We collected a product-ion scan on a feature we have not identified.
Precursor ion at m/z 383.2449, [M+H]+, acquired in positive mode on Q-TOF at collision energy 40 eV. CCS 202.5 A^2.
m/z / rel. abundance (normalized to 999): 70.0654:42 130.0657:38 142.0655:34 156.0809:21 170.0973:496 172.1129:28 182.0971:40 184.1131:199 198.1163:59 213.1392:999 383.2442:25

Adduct [M+H]+ -> M = 383.2449 - 1.0073 = 382.2376 Da
Of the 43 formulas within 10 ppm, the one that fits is C22H30N4O2 (+2.0 ppm, RDBE 10).
Diagnostic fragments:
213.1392 C14H17N2+, loss of C8H14N2O2
198.1163 C13H14N2+, loss of C9H17N2O2
184.1131 C13H14N+, loss of C9H17N3O2
182.0971 C13H12N+, loss of C9H19N3O2
170.0973 C12H12N+, loss of C10H19N3O2
142.0655 C10H8N+, loss of C12H23N3O2
130.0657 C9H8N+, loss of C13H23N3O2; indolylmethyl (quinolinium)
70.0654 C4H8N+, loss of C18H23N3O2
So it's C1(NC(C)=O)CCCN(C(=O)CN2CCC(c3c[nH]c4ccccc34)CC2)C1, which fits C22H30N4O2.
